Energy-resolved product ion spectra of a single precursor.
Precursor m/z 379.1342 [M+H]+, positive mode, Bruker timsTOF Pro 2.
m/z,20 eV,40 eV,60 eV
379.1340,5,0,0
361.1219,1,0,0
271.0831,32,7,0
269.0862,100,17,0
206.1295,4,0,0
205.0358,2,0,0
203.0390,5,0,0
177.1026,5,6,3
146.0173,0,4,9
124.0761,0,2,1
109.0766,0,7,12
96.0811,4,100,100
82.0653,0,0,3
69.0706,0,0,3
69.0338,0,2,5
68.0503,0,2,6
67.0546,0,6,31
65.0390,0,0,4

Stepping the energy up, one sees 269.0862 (C13H15ClFN2O+) lose its lead to 96.0811 (C6H10N+).
fragments: 269.0862 C13H15ClFN2O+; 109.0766 C6H9N2+; 96.0811 C6H10N+; 67.0546 C5H7+
formula: C18H20ClFN4O2
smiles: N(C(=O)CNC1(c2noc(C3CC3)n2)CCCC1)c1ccc(F)cc1Cl
